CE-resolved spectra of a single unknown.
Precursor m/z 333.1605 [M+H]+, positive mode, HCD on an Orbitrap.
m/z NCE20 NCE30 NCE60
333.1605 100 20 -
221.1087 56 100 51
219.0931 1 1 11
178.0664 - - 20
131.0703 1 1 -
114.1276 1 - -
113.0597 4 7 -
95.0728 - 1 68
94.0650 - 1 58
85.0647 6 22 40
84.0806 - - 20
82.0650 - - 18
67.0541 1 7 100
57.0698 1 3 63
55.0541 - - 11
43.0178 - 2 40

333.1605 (C18H22FN2O3+) is most intense at low collision energy but is overtaken by 67.0541 (C5H7+) at high collision energy.
Question: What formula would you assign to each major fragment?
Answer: 221.1087 C12H14FN2O+, 219.0931 C12H12FN2O+, 178.0664 C10H9FNO+, 95.0728 C6H9N+, 94.0650 C6H8N+, 85.0647 C5H9O+, 84.0806 C5H10N+, 82.0650 C5H8N+
Question: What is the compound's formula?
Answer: C18H21FN2O3
Question: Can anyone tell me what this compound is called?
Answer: 6-fluoro-3-[1-(oxane-3-carbonyl)piperidin-4-yl]-1,2-benzoxazole
Question: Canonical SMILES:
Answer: O=C(C1CCCOC1)N1CCC(c2noc3cc(F)ccc23)CC1
